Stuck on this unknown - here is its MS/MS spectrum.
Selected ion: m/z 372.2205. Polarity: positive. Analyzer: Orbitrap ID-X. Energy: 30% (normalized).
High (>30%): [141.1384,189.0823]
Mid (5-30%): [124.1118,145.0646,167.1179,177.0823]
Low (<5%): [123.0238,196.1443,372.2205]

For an [M+H]+ ion, the uncharged species has mass 372.2205 - 1.0073 = 371.2132 Da.
Q: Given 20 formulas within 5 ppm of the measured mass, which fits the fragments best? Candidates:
C12H33N7O2S2 -1.3 ppm, 79%
C14H34ClN5O2S +2.8 ppm, 79%
C20H26FN5O +2.9 ppm, 100%
Best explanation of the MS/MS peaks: C20H26FN5O (+2.9 ppm, RDBE 10).
Which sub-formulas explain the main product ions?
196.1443 C10H18N3O+, loss of C10H9FN2
189.0823 C11H10FN2+, loss of C9H17N3O
177.0823 C10H10FN2+, loss of C10H17N3O
167.1179 C9H15N2O+, loss of C11H12FN3
141.1384 C8H17N2+, loss of C12H10FN3O
124.1118 C8H14N+, loss of C12H13FN4O
Pretty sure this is Cc1nn(-c2ccc(F)cc2)cc1CNC(=O)NC1CCN2CCCCC12 - formula checks out as C20H26FN5O.
